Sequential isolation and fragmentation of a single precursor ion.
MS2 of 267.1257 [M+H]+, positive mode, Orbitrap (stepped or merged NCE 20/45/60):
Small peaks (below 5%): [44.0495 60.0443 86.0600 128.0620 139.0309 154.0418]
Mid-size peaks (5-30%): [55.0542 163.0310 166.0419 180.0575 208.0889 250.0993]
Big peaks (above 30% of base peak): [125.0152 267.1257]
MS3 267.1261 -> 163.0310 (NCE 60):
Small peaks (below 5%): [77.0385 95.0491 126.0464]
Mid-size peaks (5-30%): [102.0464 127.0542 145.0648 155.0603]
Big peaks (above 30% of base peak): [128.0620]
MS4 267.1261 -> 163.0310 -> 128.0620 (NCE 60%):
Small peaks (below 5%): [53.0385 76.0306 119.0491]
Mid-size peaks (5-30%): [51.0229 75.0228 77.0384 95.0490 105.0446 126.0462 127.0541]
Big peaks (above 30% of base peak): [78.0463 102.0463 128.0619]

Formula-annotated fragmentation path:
C14H20ClN2O+ -(C4H12N2O)-> C10H8Cl+ -(Cl)-> C10H8+
formula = C14H19ClN2O
smiles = CC(=O)NC1CCNC(Cc2ccc(Cl)cc2)C1
